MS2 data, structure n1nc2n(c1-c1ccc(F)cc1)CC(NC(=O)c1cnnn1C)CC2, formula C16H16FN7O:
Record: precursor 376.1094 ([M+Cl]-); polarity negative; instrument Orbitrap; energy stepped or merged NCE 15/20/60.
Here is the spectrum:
41.9980 | 9 [CNO-] / 54.0343 | 19 [C3H4N-] / 128.0711 | 5 / 132.0119 | 4 / 214.0777 | 8 [C12H9FN3-] / 257.0840 | 4 [C13H10FN4O-] / 280.0744 | 6 [C13H7FN7-] / 340.1329 | 100 [C16H15FN7O-]
